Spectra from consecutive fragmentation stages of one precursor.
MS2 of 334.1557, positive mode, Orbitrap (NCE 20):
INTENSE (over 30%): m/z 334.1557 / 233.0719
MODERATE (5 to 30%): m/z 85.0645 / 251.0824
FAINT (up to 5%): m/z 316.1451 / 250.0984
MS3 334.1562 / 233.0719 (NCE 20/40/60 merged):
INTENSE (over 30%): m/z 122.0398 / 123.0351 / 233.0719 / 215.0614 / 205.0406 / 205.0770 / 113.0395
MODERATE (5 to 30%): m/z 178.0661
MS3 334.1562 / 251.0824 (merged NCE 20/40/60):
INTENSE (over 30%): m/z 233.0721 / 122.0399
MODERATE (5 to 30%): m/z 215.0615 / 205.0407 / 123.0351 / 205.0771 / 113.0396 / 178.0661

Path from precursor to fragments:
C17H21FN3O3+, minus C5H11NO gives C12H10FN2O2+
Question: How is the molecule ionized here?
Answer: [M+H]+
Question: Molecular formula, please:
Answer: C17H20FN3O3
Question: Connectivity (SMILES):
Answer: CCOc1cn(-c2ccc(F)cc2)nc1C(=O)NCC1CCCO1
